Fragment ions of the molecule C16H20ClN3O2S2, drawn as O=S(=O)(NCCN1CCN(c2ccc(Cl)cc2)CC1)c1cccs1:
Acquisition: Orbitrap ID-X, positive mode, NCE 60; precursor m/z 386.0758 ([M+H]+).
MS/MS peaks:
- ABUNDANT: 146.957	84.081	138.010	166.042	194.061	70.065
- LESS ABUNDANT: 209.084	56.049	154.042	98.990	119.073	189.999
